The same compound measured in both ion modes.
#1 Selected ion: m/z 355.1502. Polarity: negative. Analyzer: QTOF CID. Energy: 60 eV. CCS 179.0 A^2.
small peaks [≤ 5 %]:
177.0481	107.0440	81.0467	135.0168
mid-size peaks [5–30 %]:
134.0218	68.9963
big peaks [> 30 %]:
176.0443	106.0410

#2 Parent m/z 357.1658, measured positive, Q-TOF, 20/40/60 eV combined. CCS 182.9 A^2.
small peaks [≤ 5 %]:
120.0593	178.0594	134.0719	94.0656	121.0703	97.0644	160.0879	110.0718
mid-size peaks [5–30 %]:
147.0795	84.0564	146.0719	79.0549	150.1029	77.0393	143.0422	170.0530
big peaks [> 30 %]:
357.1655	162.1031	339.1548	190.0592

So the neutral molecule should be 356.1575 from 355.1502 as [M-H]-; 356.1585 from 357.1658 as [M+H]+.
formula: C15H19F3N6O
fragments: from the [M-H]- precursor, 176.0443 C6H5F3N3-; 106.0410 C5H4N3-; 68.9963 CF3-
smiles: Cc1cc(C(F)(F)F)nc(NCC2CC(c3nncn3C)CC2O)n1
